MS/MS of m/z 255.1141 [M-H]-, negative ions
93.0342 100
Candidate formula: C15H16N2O2
Main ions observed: 93.0342 C6H5O-
What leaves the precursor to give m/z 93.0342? C9H10N2O
Best-matching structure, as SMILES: O=C(CCCOc1ccccc1)Nc1ccncc1
Instrument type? Bruker timsTOF Pro 2
Collision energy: 60 eV
Collision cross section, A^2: 174.6
